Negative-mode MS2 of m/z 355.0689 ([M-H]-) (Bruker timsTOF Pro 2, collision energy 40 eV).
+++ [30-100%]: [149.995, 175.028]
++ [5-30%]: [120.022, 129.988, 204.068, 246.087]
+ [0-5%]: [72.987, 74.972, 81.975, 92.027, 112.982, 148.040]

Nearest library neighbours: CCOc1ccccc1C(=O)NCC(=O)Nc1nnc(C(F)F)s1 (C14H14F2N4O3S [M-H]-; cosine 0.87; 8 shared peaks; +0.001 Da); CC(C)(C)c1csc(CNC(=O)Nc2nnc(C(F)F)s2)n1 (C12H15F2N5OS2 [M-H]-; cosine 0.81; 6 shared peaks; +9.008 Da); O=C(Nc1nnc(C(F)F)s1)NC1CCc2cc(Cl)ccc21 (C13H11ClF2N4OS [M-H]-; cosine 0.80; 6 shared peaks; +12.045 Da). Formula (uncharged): C14H14F2N4O3S. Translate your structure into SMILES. CCOc1ccc(C(=O)NCC(=O)Nc2nnc(C(F)F)s2)cc1. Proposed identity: N-[5-(difluoromethyl)-1,3,4-thiadiazol-2-yl]-2-[(4-ethoxyphenyl)formamido]acetamide.
